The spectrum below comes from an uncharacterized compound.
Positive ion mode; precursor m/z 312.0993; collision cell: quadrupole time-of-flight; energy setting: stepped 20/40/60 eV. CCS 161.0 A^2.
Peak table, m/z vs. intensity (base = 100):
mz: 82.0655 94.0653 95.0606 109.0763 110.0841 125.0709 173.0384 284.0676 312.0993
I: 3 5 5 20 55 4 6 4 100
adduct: [M+H]+
formula: C11H16F3N3O2S
smiles: Cc1nn(C)c(C)c1S(=O)(=O)NC1(C(F)(F)F)CCC1
